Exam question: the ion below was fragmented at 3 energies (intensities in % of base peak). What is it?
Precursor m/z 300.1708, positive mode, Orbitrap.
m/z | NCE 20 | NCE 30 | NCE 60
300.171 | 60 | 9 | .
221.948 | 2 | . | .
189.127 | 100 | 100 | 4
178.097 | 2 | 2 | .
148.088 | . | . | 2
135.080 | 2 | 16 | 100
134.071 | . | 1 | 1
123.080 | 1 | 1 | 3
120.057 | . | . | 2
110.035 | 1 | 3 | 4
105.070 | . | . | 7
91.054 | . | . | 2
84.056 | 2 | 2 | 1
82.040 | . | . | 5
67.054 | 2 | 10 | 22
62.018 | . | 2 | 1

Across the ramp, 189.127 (C13H17O+) is the base peak at the low end and 135.080 (C9H11O+) at the high end.
Q: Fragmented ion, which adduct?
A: [M+H]+
Q: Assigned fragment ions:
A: 189.127 C13H17O+; 135.080 C9H11O+; 67.054 C5H7+
Q: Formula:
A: C17H21N3O2
Q: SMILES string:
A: COc1cc(C2(C(=O)Nc3cn[nH]c3)CCCC2)ccc1C
